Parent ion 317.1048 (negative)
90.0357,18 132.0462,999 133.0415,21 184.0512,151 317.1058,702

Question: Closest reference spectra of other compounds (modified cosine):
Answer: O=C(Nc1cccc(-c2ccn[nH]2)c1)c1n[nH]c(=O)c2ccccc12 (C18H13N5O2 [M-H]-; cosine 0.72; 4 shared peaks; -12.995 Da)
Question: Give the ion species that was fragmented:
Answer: [M-H]-
Question: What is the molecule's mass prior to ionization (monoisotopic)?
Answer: 318.1117
Question: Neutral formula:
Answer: C18H14N4O2
Question: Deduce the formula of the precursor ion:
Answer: C18H13N4O2-
Question: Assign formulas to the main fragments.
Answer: 184.0512 C10H6N3O-; 132.0462 C8H6NO-
Question: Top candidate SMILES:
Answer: Cc1ccc2oc(C(=O)Nc3cccc(-n4ccnc4)c3)cc2n1
Question: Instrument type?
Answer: Bruker timsTOF Pro 2
Question: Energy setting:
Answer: 20/40/60 eV combined
Question: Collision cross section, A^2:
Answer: 183.0
